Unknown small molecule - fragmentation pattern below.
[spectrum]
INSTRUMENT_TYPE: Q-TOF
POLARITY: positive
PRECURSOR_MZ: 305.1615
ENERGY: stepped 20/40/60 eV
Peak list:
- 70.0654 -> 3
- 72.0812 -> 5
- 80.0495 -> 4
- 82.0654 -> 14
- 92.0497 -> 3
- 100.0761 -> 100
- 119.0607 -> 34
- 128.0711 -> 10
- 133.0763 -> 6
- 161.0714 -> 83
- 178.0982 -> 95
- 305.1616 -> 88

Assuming [M+H]+, what neutral mass results? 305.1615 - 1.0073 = 304.1542 Da.
Formula: C15H20N4O3, +2.2 ppm, RDBE 8 (one of 20 candidates at 10 ppm).
Observed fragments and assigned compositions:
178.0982 C9H12N3O+, loss of C6H9NO2
161.0714 C9H9N2O+, loss of C6H12N2O2
133.0763 C8H9N2+, loss of C7H12N2O3
128.0711 C6H10NO2+, loss of C9H11N3O
119.0607 C7H7N2+, loss of C8H14N2O3
100.0761 C5H10NO+, loss of C10H11N3O2
82.0654 C5H8N+, loss of C10H13N3O3
Bond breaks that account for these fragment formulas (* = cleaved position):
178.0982 *NCCn1c(=O)[nH]c2ccccc21
161.0714 *CCn1c(=O)[nH]c2ccccc21
128.0711 *C(=O)C1NCCOC1C
100.0761 *C1NCCOC1C
Compound: CC1OCCNC1C(=O)NCCn1c(=O)[nH]c2ccccc21; Formula: C15H20N4O3
